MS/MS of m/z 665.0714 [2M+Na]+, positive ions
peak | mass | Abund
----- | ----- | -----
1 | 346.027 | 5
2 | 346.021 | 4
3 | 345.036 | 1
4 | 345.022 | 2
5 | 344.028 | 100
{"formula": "C11H10F3N3O3S", "precursor_ion": "C22H20F6N6NaO6S2+", "instrument": "Bruker timsTOF Pro 2", "collision_energy": "20/40/60 eV combined", "ccs": "234.4"}
